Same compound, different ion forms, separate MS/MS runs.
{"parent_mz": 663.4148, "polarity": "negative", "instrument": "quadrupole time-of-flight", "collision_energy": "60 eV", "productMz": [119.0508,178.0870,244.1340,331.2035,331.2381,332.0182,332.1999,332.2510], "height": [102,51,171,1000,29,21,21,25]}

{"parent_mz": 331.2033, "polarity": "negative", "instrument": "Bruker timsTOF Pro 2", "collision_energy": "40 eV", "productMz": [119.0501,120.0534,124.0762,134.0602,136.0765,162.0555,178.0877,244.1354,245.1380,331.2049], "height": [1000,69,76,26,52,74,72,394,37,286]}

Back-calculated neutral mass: 332.2110 from 663.4148 as [2M-H]-, 332.2106 from 331.2033 as [M-H]-.
- What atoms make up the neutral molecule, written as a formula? C19H28N2O3
- MS2 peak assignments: from the [2M-H]- precursor, 331.2035 C19H27N2O3-; 244.1340 C15H18NO2-; 178.0870 C10H12NO2-; 119.0508 C8H7O-
- What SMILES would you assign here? CC(NC(=O)CC1(N2CCOCC2)CCCC1)c1cccc(O)c1
